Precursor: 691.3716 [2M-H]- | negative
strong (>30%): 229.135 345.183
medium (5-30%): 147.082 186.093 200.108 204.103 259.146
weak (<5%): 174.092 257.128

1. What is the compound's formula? C19H26N2O4
2. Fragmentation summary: 345.183 C19H25N2O4-; 259.146 C15H19N2O2-; 229.135 C14H17N2O-; 200.108 C13H14NO-; 186.093 C12H12NO-
3. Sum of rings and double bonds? 8
4. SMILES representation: CC(CC(=O)O)N1CCN(C(=O)c2cccc3c2OCC3(C)C)CC1
5. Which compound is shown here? 3-[4-(3,3-dimethyl-2,3-dihydro-1-benzofuran-7-carbonyl)piperazin-1-yl]butanoic acid
6. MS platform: Bruker timsTOF Pro 2
7. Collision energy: 60 eV
8. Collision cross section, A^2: 257.3
